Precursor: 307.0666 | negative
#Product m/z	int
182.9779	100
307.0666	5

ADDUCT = [M-H]-
NEUTRAL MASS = 308.0750
CANDIDATE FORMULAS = C12H17FO6S (+2.9 ppm), C10H19F3O3S2 (+3.6 ppm), C15H17ClN2OS (-3.7 ppm); 32 CHNOPSFCl formulas within 5 ppm
FORMULA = C15H17ClN2OS
NAME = N-(6-chloro-1,3-benzothiazol-2-yl)-3-cyclopentylpropanamide
SMILES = O=C(CCC1CCCC1)Nc1nc2ccc(Cl)cc2s1
INSTRUMENT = Orbitrap ID-X
COLLISION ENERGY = NCE 45%
